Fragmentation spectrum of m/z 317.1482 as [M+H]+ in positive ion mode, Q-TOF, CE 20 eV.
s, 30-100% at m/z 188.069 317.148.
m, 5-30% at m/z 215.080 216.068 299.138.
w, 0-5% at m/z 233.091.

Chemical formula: C15H19F3N2O2. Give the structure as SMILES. CC(C)(C(=O)NC1CC(CO)C1)c1cccc(C(F)(F)F)n1.
